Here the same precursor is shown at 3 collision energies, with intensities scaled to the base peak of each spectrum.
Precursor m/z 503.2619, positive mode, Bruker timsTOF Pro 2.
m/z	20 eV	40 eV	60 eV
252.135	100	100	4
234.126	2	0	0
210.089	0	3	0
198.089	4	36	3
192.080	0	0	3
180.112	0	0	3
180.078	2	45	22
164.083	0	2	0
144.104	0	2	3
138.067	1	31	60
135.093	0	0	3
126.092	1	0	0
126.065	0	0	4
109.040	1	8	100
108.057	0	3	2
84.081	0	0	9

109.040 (C5H5N2O+) becomes the base peak at high energy, while 252.135 (C12H18N3O3+) holds that role at low energy.
Q: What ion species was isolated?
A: [2M+H]+
Q: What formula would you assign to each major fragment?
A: 252.135 C12H18N3O3+, 198.089 C8H12N3O3+, 180.078 C8H10N3O2+, 138.067 C6H8N3O+, 109.040 C5H5N2O+
Q: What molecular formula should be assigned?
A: C12H17N3O3
Q: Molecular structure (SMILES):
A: Cc1cc(C(=O)N(CCC(=O)O)CC2CC2)n[nH]1
